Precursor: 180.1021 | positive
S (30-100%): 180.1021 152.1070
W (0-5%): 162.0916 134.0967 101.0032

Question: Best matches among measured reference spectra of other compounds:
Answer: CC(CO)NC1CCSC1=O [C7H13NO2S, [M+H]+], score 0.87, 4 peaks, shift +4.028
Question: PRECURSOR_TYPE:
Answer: [M+H]+
Question: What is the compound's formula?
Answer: C10H13NO2
Question: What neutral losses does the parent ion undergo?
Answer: CO (carbon monoxide) to 152.1070
Question: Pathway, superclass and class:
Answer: Alkaloids > Nicotinic acid alkaloids > Pyridine alkaloids
Question: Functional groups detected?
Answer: carboxylic acid; pyridine
Question: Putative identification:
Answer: fusaric acid
Question: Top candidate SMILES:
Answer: C(=O)(O)c1ccc(CCCC)cn1
Question: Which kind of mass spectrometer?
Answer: Orbitrap ID-X
Question: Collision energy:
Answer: NCE 20%
